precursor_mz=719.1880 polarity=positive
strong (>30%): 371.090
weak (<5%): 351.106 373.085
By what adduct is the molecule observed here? [2M+Na]+
Monoisotopic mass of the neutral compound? 348.0989
Formula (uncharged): C16H17ClN4O3
Instrument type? Bruker timsTOF Pro 2
Collision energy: 40 eV
CCS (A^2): 244.4
